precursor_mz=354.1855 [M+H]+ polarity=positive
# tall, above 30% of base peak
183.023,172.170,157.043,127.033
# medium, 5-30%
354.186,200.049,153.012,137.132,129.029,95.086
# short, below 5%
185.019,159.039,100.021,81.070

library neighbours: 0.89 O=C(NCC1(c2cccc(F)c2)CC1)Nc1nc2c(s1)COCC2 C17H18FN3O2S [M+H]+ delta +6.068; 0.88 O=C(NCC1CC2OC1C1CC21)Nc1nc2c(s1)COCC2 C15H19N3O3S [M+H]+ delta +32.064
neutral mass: 353.1773
candidate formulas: C14H25F6NO2 (-2.1 ppm), C17H27N3O3S (+2.6 ppm), C9H23F4N7O3 (-4.6 ppm), C16H26F3NO4 (-9.0 ppm); 43 CHNOPSFCl formulas within 10 ppm
formula: C17H27N3O3S
precursor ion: C17H28N3O3S+
fragments: 200.049 C7H10N3O2S+; 172.170 C10H22NO+; 157.043 C6H9N2OS+; 153.012 C6H5N2OS+; 137.132 C10H17+; 127.033 C5H7N2S+; 100.021 C4H6NS+; 95.086 C7H11+
groups: alcohol, urea, thiazole
smiles: s1c(NC(=O)NC2(CO)CC(C)CC(C)(C)C2)nc2c1COCC2
instrument: Bruker timsTOF Pro 2
collision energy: 20/40/60 eV combined
ccs: 186.3
